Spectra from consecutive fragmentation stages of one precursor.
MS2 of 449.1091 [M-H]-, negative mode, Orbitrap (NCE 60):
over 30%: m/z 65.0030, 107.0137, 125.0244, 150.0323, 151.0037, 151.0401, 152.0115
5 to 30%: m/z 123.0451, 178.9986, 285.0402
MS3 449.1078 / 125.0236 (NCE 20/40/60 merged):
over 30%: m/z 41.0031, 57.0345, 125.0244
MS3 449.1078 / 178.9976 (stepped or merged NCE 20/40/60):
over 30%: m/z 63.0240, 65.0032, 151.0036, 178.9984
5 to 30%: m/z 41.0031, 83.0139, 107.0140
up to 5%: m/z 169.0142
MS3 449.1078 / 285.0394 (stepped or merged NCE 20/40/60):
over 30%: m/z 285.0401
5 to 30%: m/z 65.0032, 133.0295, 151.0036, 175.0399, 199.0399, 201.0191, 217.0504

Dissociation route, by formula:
C21H21O11-, minus C15H16O8 gives C6H5O3-
C21H21O11-, minus C13H18O6 gives C8H3O5-
C21H21O11-, minus C6H12O5 gives C15H9O6-
Formula: C21H22O11
Smiles: CC1OC(OC2C(=O)c3c(O)cc(O)cc3OC2c2ccc(O)c(O)c2)C(O)C(O)C1O
Name: Astilbin
Reported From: Smilax glabra, Vitis vinifera, Hypericum perforatum, Engelhardia roxburghiana and others
